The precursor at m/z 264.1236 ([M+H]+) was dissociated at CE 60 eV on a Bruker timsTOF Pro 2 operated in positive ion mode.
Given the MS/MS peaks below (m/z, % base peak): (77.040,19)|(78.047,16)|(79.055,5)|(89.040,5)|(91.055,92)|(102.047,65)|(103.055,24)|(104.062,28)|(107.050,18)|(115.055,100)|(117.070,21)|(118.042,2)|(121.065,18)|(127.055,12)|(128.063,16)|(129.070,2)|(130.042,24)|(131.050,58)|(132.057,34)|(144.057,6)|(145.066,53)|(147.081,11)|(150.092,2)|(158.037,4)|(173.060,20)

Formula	C14H17NO4
Smiles	COc1ccc(C2C(C(=O)O)CCC(=O)N2C)cc1
